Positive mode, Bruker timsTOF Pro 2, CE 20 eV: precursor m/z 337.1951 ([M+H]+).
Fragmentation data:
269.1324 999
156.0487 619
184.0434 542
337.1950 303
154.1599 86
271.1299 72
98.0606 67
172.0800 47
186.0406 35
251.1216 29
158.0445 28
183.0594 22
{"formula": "C18H28N2O2S", "smiles": "CC12CCC(=O)N1C(C(=O)N(C1CCCC1)C1CCCC1)CS2"}
